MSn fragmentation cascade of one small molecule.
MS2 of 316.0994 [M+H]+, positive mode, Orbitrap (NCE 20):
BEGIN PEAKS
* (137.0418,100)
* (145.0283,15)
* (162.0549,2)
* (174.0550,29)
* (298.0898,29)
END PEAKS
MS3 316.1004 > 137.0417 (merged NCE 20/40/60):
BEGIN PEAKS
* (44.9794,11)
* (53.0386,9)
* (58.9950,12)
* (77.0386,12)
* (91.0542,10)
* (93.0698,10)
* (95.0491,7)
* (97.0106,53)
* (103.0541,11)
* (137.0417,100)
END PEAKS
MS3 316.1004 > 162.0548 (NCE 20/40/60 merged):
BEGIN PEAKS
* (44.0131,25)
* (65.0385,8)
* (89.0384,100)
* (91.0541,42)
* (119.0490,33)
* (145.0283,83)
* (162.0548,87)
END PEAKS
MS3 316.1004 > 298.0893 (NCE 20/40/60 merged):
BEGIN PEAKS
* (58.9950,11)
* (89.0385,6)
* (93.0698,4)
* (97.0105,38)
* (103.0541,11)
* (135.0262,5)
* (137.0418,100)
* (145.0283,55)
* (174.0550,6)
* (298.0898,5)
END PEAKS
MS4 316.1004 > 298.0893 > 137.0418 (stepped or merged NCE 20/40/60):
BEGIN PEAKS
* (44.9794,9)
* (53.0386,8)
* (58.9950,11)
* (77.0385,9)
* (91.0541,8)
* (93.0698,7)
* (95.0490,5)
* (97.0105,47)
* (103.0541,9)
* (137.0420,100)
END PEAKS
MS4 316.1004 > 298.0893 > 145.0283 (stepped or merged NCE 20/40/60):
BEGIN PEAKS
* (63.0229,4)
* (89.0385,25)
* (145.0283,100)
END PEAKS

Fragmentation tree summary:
C17H18NO3S+ -(C9H9NO3)-> C8H9S+
C17H18NO3S+ -(C8H10OS)-> C9H8NO2+
C17H18NO3S+ -(H2O)-> C17H16NO2S+ -(C9H7NO2)-> C8H9S+
C17H18NO3S+ -(H2O)-> C17H16NO2S+ -(C8H11NS)-> C9H5O2+
1. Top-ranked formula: C17H17NO3S
2. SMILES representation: CC(O)(CNC(=O)c1cc2ccccc2o1)Cc1ccsc1
